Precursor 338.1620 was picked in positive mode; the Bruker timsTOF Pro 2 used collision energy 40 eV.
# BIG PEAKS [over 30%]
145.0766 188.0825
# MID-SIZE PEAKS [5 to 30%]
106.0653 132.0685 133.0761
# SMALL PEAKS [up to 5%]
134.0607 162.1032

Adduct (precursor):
[M+H]+
What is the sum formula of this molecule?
C18H19N5O2
Structural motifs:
amide; urea; benzene ring; pyridine; imidazole
Structure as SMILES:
NC(=O)C(NC(=O)NCCc1cn2ccccc2n1)c1ccccc1
